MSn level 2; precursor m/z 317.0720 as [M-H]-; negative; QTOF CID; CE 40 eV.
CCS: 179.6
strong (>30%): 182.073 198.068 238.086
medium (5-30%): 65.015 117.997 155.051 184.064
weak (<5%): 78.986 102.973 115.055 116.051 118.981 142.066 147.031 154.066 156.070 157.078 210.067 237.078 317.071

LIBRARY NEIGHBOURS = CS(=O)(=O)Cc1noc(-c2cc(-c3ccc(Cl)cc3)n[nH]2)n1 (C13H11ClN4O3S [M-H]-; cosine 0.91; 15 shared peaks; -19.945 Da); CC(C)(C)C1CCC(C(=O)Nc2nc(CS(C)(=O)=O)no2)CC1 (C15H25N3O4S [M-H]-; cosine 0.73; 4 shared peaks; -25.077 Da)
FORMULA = C14H14N4O3S
FRAGMENTS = 238.086 C13H10N4O-, 210.067 C12H8N3O-, 156.070 C10H8N2-, 65.015 C3HN2-
SMILES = Cc1ccc(-c2cc(-c3nc(CS(C)(=O)=O)no3)[nH]n2)cc1
NAME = 3-(methanesulfonylmethyl)-5-[3-(4-methylphenyl)-1H-pyrazol-5-yl]-1,2,4-oxadiazole
